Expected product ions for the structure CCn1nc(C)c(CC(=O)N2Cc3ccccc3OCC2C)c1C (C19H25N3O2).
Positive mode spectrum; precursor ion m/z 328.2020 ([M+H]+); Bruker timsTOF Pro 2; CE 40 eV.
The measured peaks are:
# m/z|интенсивность
109.076|23
123.092|3
137.108|100
164.109|3
165.103|9
222.160|4
328.203|5
